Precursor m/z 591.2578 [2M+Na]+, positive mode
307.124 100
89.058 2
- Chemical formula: C14H18F2N2O2
- Canonical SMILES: N(CCc1cc(F)ccc1F)C(=O)NCC1CCOC1
- Name: 1-[2-(2,5-difluorophenyl)ethyl]-3-[(oxolan-3-yl)methyl]urea
- MS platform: Bruker timsTOF Pro 2
- Energy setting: 20/40/60 eV combined
- CCS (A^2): 227.9
